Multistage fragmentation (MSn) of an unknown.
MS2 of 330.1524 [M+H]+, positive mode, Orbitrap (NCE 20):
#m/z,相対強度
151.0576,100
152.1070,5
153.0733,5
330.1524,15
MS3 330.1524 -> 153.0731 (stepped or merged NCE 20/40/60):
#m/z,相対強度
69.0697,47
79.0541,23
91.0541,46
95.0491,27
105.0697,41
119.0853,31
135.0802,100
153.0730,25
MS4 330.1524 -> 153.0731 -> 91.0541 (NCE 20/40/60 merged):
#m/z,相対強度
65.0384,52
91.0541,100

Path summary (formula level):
C19H24NO2S+ -(C10H11NO2)-> C9H13S+ -(C2H6S)-> C7H7+
- Based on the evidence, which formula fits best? C19H23NO2S
- Give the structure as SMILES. COc1cccc(CCNC(=O)C2(c3cccs3)CCCC2)c1
